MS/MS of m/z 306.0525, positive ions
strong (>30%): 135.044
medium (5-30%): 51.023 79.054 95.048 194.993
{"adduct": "[M+H]+", "formula": "C15H12ClNO4", "precursor_ion": "C15H13ClNO4+", "fragments": "135.044 C8H7O2+; 95.048 C6H7O+; 79.054 C6H7+", "diagnostic_ions": "135.044 = methylenedioxybenzyl or methoxybenzoyl", "rdbe": "10", "smiles": "C(Nc1ccc(Cl)c(C(=O)O)c1)c1ccc2c(c1)OCO2", "instrument": "Orbitrap ID-X", "collision_energy": "60% (normalized)"}
